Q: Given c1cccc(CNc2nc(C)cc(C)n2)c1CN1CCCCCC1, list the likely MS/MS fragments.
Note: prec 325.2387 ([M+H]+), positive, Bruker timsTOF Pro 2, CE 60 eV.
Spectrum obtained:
107.061; 100 "C6H7N2+"
105.070; 99 "C8H9+"
224.118; 64 "C14H14N3+"
103.055; 41 "C8H7+"
77.039; 32 "C6H5+"
223.111; 17 "C14H13N3+"
197.108; 16 "C13H13N2+"
91.054; 16 "C7H7+"
